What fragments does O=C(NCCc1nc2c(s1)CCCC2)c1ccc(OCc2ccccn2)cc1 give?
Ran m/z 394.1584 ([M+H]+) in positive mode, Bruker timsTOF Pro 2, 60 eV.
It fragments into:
strong (>30%): 92.0501 [C6H6N+] 166.0689 [C9H12NS+]
medium (5-30%): 138.0378 [C7H8NS+] 156.0816 [C11H10N+] 154.0656 [C11H8N+] 184.0761 [C12H10NO+] 212.0705 [C13H10NO2+]
weak (<5%): 183.0683 [C12H9NO+] 79.0552 [C6H7+] 113.0428 65.0397 [C5H5+]
Collision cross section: 205.9
